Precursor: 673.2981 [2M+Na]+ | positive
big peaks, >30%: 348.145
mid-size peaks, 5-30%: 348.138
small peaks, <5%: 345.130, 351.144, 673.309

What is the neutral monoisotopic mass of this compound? 325.1539. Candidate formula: C17H19N5O2. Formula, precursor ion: C34H38N10NaO4+. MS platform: Bruker timsTOF Pro 2. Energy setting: 20 eV. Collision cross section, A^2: 261.4.
